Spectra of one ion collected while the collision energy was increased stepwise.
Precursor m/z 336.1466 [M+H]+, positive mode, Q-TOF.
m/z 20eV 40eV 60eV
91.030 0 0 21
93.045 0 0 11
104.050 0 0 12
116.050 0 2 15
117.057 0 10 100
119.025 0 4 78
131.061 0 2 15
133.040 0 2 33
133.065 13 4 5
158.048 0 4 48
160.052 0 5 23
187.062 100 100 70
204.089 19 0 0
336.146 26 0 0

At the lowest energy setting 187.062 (C9H7N4O+) is the base peak; at the highest, 117.057 (C8H7N+) is.
fragments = 204.089 C9H10N5O+; 187.062 C9H7N4O+; 160.052 C8H6N3O+; 133.065 C9H9O+; 133.040 C7H5N2O+; 131.061 C8H7N2+; 119.025 C6H3N2O+; 117.057 C8H7N+
formula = C18H17N5O2
smiles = O=C(Nc1ccc(-n2cccn2)nc1)NC1c2ccccc2CC1O
